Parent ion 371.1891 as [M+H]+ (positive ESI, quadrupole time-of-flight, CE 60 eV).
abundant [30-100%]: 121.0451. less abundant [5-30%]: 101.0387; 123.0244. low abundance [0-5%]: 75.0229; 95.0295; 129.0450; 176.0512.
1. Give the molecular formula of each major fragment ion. 95.0295 C6H4F+, 75.0229 C6H3+
2. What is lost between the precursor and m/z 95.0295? C14H20N4O2
3. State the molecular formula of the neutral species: C20H23FN4O2
4. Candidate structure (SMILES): Cc1nn(Cc2ncc(-c3ccc(F)cc3)o2)c(C)c1C1COCCN1C
